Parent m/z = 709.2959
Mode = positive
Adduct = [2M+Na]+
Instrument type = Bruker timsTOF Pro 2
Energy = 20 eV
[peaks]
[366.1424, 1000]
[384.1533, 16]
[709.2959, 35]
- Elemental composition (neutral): C18H21N3O4
- Annotated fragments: 366.1424 C18H21N3NaO4+
